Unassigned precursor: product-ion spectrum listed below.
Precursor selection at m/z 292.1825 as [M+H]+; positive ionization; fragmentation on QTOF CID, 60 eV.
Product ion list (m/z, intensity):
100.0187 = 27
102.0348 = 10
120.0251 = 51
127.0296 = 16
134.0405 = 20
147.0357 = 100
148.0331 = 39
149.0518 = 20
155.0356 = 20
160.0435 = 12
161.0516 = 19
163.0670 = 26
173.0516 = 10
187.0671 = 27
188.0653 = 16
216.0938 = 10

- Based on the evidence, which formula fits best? C16H22FN3O
- Exam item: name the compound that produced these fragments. 3-fluoro-4-[4-(2-hydroxy-2-methylpropyl)-3-methylpiperazin-1-yl]benzonitrile
- Molecular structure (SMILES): CC1CN(c2ccc(C#N)cc2F)CCN1CC(C)(C)O
